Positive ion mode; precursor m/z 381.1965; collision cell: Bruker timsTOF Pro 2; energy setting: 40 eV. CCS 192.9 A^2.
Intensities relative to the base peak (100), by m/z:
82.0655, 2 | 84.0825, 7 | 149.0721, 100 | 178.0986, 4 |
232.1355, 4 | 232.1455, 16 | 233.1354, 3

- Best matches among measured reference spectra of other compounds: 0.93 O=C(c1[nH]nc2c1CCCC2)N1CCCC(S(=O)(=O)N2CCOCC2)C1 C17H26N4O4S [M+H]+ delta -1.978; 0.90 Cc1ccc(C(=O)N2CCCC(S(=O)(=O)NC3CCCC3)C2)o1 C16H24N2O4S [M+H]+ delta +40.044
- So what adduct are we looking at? [M+H]+
- Formula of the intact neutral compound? C18H28N4O3S
- Parent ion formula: C18H29N4O3S+
- Propose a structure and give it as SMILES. C1C(S(=O)(=O)NC2CCCC2)CCCN1C(=O)c1[nH]nc2c1CCCC2
